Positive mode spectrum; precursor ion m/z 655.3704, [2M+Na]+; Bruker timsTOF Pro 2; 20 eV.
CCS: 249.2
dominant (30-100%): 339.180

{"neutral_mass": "316.1899", "formula": "C17H24N4O2", "fragments": "339.180 C17H24N4NaO2+"}
